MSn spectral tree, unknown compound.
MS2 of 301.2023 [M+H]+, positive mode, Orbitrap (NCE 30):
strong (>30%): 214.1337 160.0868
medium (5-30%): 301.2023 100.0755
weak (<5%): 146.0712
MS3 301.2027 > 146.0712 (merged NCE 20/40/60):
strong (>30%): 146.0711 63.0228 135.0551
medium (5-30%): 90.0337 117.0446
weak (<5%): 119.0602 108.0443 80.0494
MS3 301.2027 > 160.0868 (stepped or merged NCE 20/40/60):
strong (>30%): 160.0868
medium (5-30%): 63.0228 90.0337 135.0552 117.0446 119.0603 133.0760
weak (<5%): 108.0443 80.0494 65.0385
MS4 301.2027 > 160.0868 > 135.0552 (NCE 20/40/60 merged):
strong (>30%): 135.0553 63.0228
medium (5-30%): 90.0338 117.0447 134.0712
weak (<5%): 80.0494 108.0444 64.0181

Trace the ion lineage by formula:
C17H25N4O+ -(C9H17NO)-> C8H8N3+
C17H25N4O+ -(C8H15NO)-> C9H10N3+
{"formula": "C17H24N4O", "smiles": "Cc1nc(N2CCCC(CN3CCOCC3)C2)ccc1C#N"}
